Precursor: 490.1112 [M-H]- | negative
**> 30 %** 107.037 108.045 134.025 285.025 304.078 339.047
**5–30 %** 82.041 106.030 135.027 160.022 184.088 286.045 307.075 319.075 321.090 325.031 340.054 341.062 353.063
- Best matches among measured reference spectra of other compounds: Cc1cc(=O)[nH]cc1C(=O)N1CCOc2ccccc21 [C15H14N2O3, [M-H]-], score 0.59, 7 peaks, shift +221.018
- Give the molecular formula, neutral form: C25H22ClN5O2S
- For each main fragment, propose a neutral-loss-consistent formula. 353.063 C18H14ClN4S-, 339.047 C17H12ClN4S-, 286.045 C17H8N3S-, 134.025 C7H4NO2-, 108.045 C6H6NO-, 106.030 C6H4NO-, 82.041 C3H4N3-
- Anyone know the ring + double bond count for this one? 17
- Structural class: Organoheterocyclic compounds / Thienodiazepines
- Any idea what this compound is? birabresib
- Best-matching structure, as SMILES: c1(C)sc2c(c1C)C(c1ccc(Cl)cc1)=NC(CC(=O)Nc1ccc(O)cc1)c1nnc(C)n1-2
- Instrument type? Orbitrap ID-X
- Which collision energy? NCE 60%
